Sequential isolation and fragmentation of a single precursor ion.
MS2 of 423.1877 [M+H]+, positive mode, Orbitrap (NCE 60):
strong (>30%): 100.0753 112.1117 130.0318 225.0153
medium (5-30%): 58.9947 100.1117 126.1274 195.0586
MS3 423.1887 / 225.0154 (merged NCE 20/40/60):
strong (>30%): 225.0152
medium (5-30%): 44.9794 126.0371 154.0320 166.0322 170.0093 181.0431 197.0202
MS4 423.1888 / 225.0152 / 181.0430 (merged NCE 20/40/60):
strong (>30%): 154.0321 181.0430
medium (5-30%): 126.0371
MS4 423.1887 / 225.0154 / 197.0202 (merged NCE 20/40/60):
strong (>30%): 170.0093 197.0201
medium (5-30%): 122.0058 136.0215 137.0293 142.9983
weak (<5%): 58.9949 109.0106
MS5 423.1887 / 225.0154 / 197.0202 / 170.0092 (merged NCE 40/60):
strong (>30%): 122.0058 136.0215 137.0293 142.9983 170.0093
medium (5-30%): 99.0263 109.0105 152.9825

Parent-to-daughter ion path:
C20H31N4O2S2+, minus C11H22N2O gives C9H9N2OS2+, minus CS gives C8H9N2OS+
C20H31N4O2S2+, minus C11H22N2O gives C9H9N2OS2+, minus CO gives C8H9N2S2+, minus CHN gives C7H8NS2+
- What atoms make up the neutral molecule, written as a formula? C20H30N4O2S2
- Write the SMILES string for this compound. Cc1sc2nc(CSC(C)C(=O)NCCN3CCCC(C)C3)[nH]c(=O)c2c1C
